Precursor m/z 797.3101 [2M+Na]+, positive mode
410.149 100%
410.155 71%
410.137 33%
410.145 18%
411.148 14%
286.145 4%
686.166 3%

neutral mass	387.1594
formula	C20H22FN3O4
precursor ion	C40H44F2N6NaO8+
rdbe	11
groups	amide, aniline nitrogen, benzene ring, piperidine, furan, aryl fluoride
smiles	O=C(CN1CCOc2cc(F)ccc21)NC1CCN(C(=O)c2ccco2)CC1
name	2-(7-fluoro-3,4-dihydro-2H-1,4-benzoxazin-4-yl)-N-[1-(furan-2-carbonyl)piperidin-4-yl]acetamide
instrument	Bruker timsTOF Pro 2
collision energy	40 eV
ccs	270.8
